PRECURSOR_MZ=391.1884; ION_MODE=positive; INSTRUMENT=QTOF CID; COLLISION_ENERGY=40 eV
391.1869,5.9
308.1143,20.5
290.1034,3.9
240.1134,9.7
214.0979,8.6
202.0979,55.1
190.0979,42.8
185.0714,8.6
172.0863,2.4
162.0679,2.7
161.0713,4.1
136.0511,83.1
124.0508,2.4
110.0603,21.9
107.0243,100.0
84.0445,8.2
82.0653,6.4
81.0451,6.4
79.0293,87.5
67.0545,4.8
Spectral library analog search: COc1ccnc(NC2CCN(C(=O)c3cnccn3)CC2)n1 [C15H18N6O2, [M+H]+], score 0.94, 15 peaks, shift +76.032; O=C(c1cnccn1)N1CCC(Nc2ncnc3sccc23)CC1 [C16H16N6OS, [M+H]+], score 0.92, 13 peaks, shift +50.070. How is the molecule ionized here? [M+H]+. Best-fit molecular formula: C21H22N6O2. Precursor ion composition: C21H23N6O2+. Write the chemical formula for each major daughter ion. 240.1134 C14H14N3O+, 214.0979 C12H12N3O+, 202.0979 C11H12N3O+, 190.0979 C10H12N3O+, 136.0511 C6H6N3O+, 110.0603 C6H8NO+, 107.0243 C5H3N2O+, 79.0293 C4H3N2+. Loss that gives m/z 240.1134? C7H9N3O. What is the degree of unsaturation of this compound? 14. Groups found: amide; benzene ring; piperidine; pyrimidine. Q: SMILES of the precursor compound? c1cccc(Oc2cc(C)nc(NC3CCN(C(=O)c4cnccn4)CC3)n2)c1.
